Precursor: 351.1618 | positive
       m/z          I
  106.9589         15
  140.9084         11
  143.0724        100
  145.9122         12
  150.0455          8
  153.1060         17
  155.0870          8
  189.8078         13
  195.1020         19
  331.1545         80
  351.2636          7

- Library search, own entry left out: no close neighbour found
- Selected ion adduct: [M+H]+
- Exact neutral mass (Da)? 350.1543
- Which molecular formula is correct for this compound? C20H19FN4O
- Which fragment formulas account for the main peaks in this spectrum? 331.1545 C20H19N4O+, 153.1060 C10H14F+
- What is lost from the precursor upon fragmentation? FH (hydrogen fluoride) to 331.1545
- Proposed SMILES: C(=O)(c1cc(-n2cccn2)ccn1)N1CCC(F)(c2ccccc2C)C1
- Compound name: 2-[3-fluoro-3-(2-methylphenyl)pyrrolidine-1-carbonyl]-4-(1H-pyrazol-1-yl)pyridine
- Instrument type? Bruker timsTOF Pro 2
- CE: 20/40/60 eV combined
- CCS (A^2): 269.7
